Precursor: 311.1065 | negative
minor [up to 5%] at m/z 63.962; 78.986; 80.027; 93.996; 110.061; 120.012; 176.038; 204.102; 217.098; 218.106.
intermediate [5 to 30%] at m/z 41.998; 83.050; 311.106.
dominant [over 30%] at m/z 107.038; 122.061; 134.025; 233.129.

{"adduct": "[M-H]-", "formula": "C14H20N2O4S", "precursor_ion": "C14H19N2O4S-", "fragments": "233.129 C13H17N2O2-, 122.061 C7H8NO-, 107.038 C6H5NO-", "diagnostic_ions": "41.998 = cyanate", "smiles": "COc1ccccc1NC(=O)C1CCCN(S(C)(=O)=O)C1", "instrument": "Orbitrap ID-X, MSn scans merged into one pseudo-MS2", "collision_energy": "stepped or merged NCE 20/30/40/60"}
